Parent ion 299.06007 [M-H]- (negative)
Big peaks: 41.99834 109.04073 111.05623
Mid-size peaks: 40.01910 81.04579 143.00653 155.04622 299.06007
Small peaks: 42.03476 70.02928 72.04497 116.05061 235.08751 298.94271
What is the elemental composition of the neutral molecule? C13H14ClFN2O3
Key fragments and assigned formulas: 155.04622 C6H7N2O3-, 143.00653 C7H5ClF-, 111.05623 C5H7N2O-, 109.04073 C5H5N2O-, 81.04579 C4H5N2-, 42.03476 C2H4N-, 41.99834 CNO-, 40.01910 C2H2N-
Can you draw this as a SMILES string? O=C(O)CC1C(=O)NCCN1Cc1ccc(F)cc1Cl
MS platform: Orbitrap ID-X, MSn scans merged into one pseudo-MS2
Collision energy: stepped or merged NCE 20/30/40/60
